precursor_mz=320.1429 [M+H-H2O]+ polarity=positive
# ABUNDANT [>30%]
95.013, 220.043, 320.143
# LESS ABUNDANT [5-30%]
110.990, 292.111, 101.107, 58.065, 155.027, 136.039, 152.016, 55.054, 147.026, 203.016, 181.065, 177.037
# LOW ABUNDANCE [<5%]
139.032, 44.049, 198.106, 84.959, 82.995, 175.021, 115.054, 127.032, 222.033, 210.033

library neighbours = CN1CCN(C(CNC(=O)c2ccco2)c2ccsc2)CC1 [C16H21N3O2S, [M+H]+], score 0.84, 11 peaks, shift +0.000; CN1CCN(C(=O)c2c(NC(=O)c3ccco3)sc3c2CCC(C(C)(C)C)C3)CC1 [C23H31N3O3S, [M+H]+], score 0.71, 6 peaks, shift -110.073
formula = C16H23N3O3S
smiles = CCN1CCN(S(=O)(=O)c2ccc(N3CCCC3=O)cc2)CC1
instrument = Orbitrap ID-X, MSn scans merged into one pseudo-MS2
collision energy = NCE 20/30/40/60 merged
